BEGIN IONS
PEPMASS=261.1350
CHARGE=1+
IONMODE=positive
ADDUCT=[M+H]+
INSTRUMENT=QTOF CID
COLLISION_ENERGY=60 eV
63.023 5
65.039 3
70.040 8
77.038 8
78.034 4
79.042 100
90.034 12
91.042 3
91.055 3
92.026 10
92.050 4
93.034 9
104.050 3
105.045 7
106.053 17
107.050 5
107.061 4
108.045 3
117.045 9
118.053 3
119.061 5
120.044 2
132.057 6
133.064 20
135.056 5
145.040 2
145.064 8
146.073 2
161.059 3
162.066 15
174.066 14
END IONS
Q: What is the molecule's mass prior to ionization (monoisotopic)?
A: 260.1273
Q: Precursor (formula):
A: C13H17N4O2+
Q: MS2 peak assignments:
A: 174.066 C9H8N3O+, 162.066 C8H8N3O+, 93.034 C6H5O+, 77.038 C6H5+, 70.040 C2H4N3+
Q: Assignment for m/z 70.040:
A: C2H4N3+
Q: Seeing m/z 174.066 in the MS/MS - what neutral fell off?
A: C4H9NO
Q: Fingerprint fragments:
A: 77.038 = phenyl
Q: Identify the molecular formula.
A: C13H16N4O2
Q: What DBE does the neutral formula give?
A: 8
Q: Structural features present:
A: amide, benzene ring
Q: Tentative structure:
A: CCCNC(=O)COc1cccc(-n2cncn2)c1
